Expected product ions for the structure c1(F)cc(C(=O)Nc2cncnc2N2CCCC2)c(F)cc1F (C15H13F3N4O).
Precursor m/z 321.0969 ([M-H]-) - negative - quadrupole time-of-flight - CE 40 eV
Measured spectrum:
pic 91.000 intensité 7
pic 111.006 intensité 100 C6HF2-
pic 131.012 intensité 73 C6H2F3-
CCS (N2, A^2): 170.3
